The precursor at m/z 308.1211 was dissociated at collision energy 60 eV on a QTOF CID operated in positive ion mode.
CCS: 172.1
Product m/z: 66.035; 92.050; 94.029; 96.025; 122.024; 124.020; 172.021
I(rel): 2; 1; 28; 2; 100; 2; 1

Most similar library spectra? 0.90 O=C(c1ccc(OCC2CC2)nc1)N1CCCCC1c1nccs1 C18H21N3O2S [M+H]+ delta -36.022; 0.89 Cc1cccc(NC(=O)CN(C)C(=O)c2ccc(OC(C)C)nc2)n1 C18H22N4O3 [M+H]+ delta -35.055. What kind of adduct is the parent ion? [M+H]+. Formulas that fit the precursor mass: C16H19FNO2P (+0.3 ppm), C15H15F2N3O2 (+1.9 ppm), C15H18FN3OS (-5.3 ppm), C11H22N3O3PS (+6.1 ppm); 39 CHNOPSFCl formulas within 10 ppm. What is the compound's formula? C15H15F2N3O2. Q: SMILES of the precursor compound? CCN(Cc1ccccn1)C(=O)c1ccc(OC(F)F)nc1.
